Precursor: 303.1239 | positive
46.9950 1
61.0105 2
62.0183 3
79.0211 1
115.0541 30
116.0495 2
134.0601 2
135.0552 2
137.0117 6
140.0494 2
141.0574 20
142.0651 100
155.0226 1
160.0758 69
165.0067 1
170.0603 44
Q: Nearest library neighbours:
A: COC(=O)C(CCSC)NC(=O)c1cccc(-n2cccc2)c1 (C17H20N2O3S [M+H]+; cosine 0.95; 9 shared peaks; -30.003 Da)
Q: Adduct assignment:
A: [M+H]+
Q: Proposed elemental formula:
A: C18H14N4O
Q: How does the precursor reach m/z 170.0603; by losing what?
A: C7H7N3
Q: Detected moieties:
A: amide, benzene ring, imidazole
Q: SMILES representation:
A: O=C(Nc1nc2ccccc2[nH]1)c1cccc(-n2cccc2)c1
Q: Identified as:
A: MKI-1
Q: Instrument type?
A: Orbitrap ID-X
Q: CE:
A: NCE 60%
